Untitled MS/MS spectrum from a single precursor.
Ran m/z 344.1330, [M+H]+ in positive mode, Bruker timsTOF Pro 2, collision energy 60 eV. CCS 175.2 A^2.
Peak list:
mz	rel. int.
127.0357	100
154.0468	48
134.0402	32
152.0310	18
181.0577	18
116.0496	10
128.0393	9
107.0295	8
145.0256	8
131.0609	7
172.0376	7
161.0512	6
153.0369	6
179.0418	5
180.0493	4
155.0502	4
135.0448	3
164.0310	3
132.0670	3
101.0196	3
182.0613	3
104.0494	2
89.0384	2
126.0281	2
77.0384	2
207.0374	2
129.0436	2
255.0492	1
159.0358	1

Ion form [M+H]+; neutral M computed as 344.1330 - 1.0073 = 343.1257.
Only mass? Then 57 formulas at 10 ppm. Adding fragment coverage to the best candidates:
C14H16F3N5O2 +0.3 ppm, 100%
C15H20F2N3O2P -1.2 ppm, 100%
C17H15F2N5O +3.7 ppm, 99%
Peak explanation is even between C14H16F3N5O2 and C15H20F2N3O2P. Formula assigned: C14H16F3N5O2 (+0.3 ppm, RDBE 8).
Major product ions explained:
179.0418 C9H5F2N2+, loss of C5H12FN3O2
145.0256 C7H4F3+, loss of C7H13N5O2
127.0357 C7H5F2+, loss of C7H12FN5O2
107.0295 C7H4F+, loss of C7H13F2N5O2
Fragment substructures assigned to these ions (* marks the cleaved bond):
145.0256 *c1ccccc1C(F)(F)F
Formula C14H16F3N5O2 - structure N(C(=O)NC(CC)CO)c1cn(-c2ccccc2C(F)(F)F)nn1.
